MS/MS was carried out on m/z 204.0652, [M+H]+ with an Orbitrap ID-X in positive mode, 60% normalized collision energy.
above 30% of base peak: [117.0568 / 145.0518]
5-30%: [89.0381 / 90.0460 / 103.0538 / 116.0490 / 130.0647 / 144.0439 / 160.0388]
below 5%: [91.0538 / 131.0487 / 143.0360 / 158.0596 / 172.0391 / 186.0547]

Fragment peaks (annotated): 145.0518 C9H7NO+, 117.0568 C8H7N+, 116.0490 C8H6N+
Molecular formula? C11H9NO3
IHD? 8
Which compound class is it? Organoheterocyclic compounds > Isoquinolines and derivatives
Substructure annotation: carboxylic acid; benzene ring; pyridine
Structural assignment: Cn1cc(C(=O)O)c2ccccc2c1=O
Name: 2-methyl-1-oxo-1,2-dihydroisoquinoline-4-carboxylic acid
